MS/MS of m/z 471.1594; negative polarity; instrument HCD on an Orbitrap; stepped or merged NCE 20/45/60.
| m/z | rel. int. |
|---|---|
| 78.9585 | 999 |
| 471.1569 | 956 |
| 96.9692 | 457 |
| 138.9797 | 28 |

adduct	[M-H]-
formula	C22H30FO8P
fragments	96.9692 H2O4P-; 78.9585 O3P-
diagnostic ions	96.9692 = dihydrogen phosphate; 78.9585 = metaphosphate
smiles	CC1CC2C3CCC4=CC(=O)C=CC4(C)C3(F)C(O)CC2(C)C1(O)C(=O)COP(=O)(O)O
name	dexamethasone phosphate
